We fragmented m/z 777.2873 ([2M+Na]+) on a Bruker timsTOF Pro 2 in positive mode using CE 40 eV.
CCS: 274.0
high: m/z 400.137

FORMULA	C20H19N5O3
FRAGMENTS	400.137 C20H19N5NaO3+
